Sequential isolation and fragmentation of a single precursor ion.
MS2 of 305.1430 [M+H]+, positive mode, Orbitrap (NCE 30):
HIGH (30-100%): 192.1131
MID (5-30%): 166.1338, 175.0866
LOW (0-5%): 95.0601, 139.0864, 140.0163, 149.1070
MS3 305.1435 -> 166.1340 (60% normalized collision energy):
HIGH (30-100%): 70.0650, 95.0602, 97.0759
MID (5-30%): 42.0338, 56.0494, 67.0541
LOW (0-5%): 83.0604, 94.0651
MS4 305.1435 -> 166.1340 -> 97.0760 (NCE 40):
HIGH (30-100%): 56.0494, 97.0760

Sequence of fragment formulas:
C15H21N4OS+ -(C6H5NOS)-> C9H16N3+ -(C4H7N)-> C5H9N2+
FORMULA	C15H20N4OS
SMILES	Cc1cscc1NC(=O)N1CCCC(c2ccn(C)n2)C1
